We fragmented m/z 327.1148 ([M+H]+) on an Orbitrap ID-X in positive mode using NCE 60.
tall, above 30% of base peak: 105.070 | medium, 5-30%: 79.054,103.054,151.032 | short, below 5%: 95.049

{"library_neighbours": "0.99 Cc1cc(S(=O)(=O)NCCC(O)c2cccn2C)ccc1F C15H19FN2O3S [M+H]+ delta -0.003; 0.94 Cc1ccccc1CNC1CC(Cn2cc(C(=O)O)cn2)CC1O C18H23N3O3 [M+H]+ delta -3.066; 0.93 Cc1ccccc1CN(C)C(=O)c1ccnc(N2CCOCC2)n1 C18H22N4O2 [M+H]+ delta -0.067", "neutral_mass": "326.1089", "candidate_formulas": "C7H18ClF3N6O3 (-1.8 ppm), C10H16F6N2O3 (+3.1 ppm), C10H14N8O5 (-3.7 ppm), C18H18N2O2S (-4.2 ppm), C9H20FN6O2PS (-4.6 ppm); 34 CHNOPSFCl formulas within 5 ppm", "formula": "C18H18N2O2S", "fragments": "151.032 C7H7N2S+; 105.070 C8H9+; 103.054 C8H7+; 79.054 C6H7+", "smiles": "O=C(O)CCn1c(SCCc2ccccc2)nc2ccccc21"}
